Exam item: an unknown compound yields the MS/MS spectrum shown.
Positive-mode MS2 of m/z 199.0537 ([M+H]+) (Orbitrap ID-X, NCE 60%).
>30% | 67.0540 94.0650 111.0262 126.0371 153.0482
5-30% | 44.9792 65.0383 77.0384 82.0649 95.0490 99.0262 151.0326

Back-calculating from [M+H]+, 199.0537 - 1.0073 yields a neutral mass of 198.0464 Da.
My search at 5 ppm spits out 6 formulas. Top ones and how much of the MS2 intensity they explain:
C8H10N2O2S +0.6 ppm, 100%
C8H7F5 -1.9 ppm, 13%
C16H6 -2.7 ppm, 14%
m/z 153.0482 -> C7H9N2S+ (from C8H10N2O2S); no match within C16H6.
We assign C8H10N2O2S, which fits the MS/MS peaks best (+0.6 ppm; RDBE = 5).
Explained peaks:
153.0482 C7H9N2S+, loss of formic acid (or H2O + CO) (CH2O2)
151.0326 C7H7N2S+, loss of CH4O2
126.0371 C6H8NS+, loss of C2H3NO2
67.0540 C5H7+, loss of C3H4N2O2S
65.0383 C5H5+, loss of C3H6N2O2S
Q: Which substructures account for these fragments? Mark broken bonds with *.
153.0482 *C1CCCc2sc(N)nc21
151.0326 *C1CCCc2sc(N)nc21
The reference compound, Nc1nc2c(s1)CCCC2C(=O)O, has the formula C8H10N2O2S.
